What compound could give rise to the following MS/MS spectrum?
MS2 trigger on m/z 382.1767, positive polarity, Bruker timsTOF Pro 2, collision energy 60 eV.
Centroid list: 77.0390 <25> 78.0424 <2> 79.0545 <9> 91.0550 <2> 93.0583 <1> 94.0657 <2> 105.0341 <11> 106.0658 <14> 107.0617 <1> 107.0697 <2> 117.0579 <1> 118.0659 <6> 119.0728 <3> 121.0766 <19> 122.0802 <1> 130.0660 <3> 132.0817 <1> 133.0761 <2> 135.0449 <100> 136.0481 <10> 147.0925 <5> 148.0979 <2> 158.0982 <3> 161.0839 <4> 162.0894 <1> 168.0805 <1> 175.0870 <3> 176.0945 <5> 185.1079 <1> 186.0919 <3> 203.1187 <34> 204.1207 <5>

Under [M+H]+, neutral M equals 382.1767 - 1.0073 = 381.1694 Da.
The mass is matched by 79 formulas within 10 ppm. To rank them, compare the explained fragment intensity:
C18H24FN3O5 -1.5 ppm, 98%
C15H24N7O3P +4.2 ppm, 98%
C21H23N3O4 +1.5 ppm, 96%
Rather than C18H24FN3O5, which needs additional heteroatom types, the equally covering C21H23N3O4 is selected (+1.5 ppm, RDBE 12).
Key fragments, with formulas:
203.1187 C12H15N2O+, loss of C9H9NO3
135.0449 C8H7O2+, loss of C13H17N3O2; methylenedioxybenzyl or methoxybenzoyl
121.0766 C7H9N2+, loss of C14H15NO4
106.0658 C7H8N+, loss of C14H16N2O4
77.0390 C6H5+, loss of C15H19N3O4; phenyl
Fragments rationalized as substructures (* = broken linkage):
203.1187 *C(C)Nc1ccc(N2CCCC2=O)cc1
135.0449 *Cc1ccc2c(c1)OCO2
77.0390 *c1ccc(*)cc1
Taken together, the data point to CC(Nc1ccc(N2CCCC2=O)cc1)C(=O)NCc1ccc2c(c1)OCO2 (C21H23N3O4).
